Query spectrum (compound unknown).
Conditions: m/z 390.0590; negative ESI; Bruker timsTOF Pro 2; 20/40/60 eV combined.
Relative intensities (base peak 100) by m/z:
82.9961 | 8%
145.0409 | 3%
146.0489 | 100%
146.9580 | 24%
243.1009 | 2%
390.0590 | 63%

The [M-H]- assignment implies a neutral mass of 390.0590 + 1.0073 = 391.0663 Da.
Within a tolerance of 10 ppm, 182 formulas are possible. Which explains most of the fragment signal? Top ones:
C9H19ClFN7O3S2 -0.2 ppm, 100%
C17H17N3O4S2 +0.6 ppm, 100%
C16H17Cl2F2N3O2 -0.8 ppm, 100%
C9H18F4NO9P +1.9 ppm, 100%
C14H18FN3O5S2 -2.3 ppm, 100%
Equal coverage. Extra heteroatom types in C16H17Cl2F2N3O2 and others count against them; C17H17N3O4S2 stands (+0.6 ppm, RDBE 11).
Can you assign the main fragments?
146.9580 C4H3O2S2-, loss of C13H13N3O2
146.0489 C8H6N2O-, loss of C9H10NO3S2
145.0409 C8H5N2O-, loss of C9H11NO3S2
82.9961 C4H3S-, loss of C13H13N3O4S
Record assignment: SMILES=Cc1cc(-c2noc(C3CCCN3S(=O)(=O)c3cccs3)n2)ccc1O; formula=C17H17N3O4S2
